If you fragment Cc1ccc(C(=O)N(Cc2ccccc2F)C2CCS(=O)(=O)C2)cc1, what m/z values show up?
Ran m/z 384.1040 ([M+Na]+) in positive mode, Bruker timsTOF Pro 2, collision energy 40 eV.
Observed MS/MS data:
Big peaks: [119.050 [C8H7O+]]
Mid-size peaks: [384.107 [C19H20FNNaO3S+] 184.107 296.143 [C19H19FNO+] 109.044 [C7H6F+] 103.055]
Small peaks: [141.000 140.997 278.155 [C19H20NO+] 158.096 182.104 192.010]
CCS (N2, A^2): 193.3
